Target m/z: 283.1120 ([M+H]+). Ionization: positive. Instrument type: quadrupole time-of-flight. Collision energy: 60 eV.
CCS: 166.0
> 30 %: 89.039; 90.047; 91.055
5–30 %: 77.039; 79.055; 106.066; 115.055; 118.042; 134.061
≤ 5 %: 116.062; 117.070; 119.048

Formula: C13H18N2O3S. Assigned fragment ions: 134.061 C8H8NO+; 118.042 C8H6O+; 106.066 C7H8N+; 91.055 C7H7+; 90.047 C7H6+; 89.039 C7H5+; 79.055 C6H7+; 77.039 C6H5+. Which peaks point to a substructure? 91.055 = benzyl/tropylium; 77.039 = phenyl. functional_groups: amide, sulfonamide, benzene ring. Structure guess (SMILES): C=CCC(C)NC(=O)c1cccc(CS(N)(=O)=O)c1. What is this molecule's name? N-(pent-4-en-2-yl)-3-(sulfamoylmethyl)benzamide.
